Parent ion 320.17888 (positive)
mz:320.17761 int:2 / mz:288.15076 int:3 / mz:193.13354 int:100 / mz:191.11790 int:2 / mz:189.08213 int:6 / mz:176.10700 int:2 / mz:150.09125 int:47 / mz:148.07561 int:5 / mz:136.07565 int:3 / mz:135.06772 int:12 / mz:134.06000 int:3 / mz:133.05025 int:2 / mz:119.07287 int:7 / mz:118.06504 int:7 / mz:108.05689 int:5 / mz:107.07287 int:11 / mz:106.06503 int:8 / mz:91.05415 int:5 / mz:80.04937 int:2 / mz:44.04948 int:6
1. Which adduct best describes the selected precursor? [M+H]+
2. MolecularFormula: C17H25N3OS
3. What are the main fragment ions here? 193.13354 C11H17N2O+; 150.09125 C9H12NO+; 135.06772 C8H9NO+
4. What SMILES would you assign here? COc1cccc(N2CCN(C(=S)NC3CCCC3)CC2)c1
5. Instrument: Orbitrap ID-X, MSn scans merged into one pseudo-MS2
6. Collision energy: NCE 15/20/30/40/60 merged
